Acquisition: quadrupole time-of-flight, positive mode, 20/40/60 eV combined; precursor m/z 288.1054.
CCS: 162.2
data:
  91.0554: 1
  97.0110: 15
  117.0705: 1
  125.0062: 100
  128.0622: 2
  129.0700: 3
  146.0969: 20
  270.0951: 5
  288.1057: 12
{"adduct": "[M+H]+", "candidate_formulas": "C10H16F3NO5 (+0.2 ppm), C16H17NO2S (+0.4 ppm), C7H18ClN5O5 (-5.3 ppm), C14H16F3NS (+8.9 ppm), C12H13N7S (+9.8 ppm); 32 CHNOPSFCl formulas within 10 ppm", "formula": "C16H17NO2S", "precursor_ion": "C16H18NO2S+", "smiles": "Cc1cscc1C(=O)N1CCc2ccccc2C1CO"}
